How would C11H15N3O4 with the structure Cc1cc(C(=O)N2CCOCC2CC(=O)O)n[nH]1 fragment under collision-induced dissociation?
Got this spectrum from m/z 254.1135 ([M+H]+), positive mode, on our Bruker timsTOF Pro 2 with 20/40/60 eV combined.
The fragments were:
ProductMz  Height
109.040  100
194.093  58
236.102  10
86.060  6
152.083  6
254.114  6
146.080  2
108.057  2
CCS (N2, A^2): 152.5
